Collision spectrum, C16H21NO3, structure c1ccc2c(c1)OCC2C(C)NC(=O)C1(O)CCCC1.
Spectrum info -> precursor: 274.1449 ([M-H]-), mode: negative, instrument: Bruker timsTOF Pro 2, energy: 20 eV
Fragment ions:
83.0507 <0.09>, 119.0502 <0.21>, 121.0661 <0.06>, 128.0714 <0.69>, 133.0646 <0.07>, 145.0661 <0.37>, 162.0908 <0.13>, 274.1460 <1.00>
